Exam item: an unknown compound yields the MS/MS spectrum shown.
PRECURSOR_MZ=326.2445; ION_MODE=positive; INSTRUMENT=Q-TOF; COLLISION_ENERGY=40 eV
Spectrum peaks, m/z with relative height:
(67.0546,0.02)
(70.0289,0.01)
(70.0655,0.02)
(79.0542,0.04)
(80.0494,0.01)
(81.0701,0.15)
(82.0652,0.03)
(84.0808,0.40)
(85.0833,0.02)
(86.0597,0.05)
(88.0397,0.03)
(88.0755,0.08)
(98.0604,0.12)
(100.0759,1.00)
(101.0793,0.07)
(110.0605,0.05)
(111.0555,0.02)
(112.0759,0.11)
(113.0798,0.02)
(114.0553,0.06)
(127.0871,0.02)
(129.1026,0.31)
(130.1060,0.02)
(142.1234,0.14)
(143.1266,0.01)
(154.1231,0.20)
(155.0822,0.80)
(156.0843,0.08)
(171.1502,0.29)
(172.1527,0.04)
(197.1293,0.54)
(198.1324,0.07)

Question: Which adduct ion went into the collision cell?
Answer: [M+H]+
Question: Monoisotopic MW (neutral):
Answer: 325.2365
Question: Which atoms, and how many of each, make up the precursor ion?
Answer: C17H32N3O3+
Question: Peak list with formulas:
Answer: 197.1293 C10H17N2O2+, 155.0822 C7H11N2O2+, 100.0759 C5H10NO+
Question: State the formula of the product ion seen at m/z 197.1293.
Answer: C10H17N2O2+
Question: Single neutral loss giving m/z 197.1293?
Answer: C7H15NO
Question: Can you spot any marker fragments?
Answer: 100.0759 = methylene-morpholinium
Question: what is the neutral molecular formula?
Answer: C17H31N3O3
Question: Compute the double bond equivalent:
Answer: 4
Question: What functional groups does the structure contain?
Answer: methoxy, tertiary amine, urea, morpholine, pyrrolidine
Question: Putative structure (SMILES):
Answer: COCC1(CNC(=O)N2CC(C)C(N3CCOCC3)C2)CCC1
